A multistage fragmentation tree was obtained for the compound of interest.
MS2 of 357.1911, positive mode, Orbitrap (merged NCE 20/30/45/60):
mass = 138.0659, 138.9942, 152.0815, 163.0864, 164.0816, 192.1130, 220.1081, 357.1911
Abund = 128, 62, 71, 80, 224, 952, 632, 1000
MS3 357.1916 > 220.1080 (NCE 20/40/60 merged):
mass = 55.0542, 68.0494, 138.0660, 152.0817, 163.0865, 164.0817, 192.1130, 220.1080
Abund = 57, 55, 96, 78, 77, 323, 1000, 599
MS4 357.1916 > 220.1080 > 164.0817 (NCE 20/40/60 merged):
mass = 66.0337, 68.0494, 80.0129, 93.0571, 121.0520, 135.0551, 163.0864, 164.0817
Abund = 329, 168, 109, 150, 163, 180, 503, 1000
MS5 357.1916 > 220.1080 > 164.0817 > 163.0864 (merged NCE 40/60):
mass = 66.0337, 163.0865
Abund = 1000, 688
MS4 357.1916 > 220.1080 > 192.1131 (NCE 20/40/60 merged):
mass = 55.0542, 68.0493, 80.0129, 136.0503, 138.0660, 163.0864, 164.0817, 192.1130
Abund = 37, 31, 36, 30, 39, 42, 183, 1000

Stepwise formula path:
C19H25N4O3+ -(C8H11NO)-> C11H14N3O2+ -(C3H4O)-> C8H10N3O+
C19H25N4O3+ -(C8H11NO)-> C11H14N3O2+ -(CO)-> C10H14N3O+
1. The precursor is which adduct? [M+H]+
2. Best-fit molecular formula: C19H24N4O3
3. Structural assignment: COc1ccc(C)cc1NC(=O)C1CCCN(c2ccc(=O)n(C)n2)C1
